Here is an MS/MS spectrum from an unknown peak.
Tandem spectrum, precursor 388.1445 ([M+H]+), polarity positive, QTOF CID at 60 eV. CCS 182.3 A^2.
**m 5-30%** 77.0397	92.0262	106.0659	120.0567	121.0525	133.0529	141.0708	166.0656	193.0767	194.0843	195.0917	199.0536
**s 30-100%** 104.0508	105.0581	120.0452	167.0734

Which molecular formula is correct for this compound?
C18H21N5O3S
Give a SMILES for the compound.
CC(C)N(C)S(=O)(=O)c1ccc(NC(=O)Cn2nnc3ccccc32)cc1
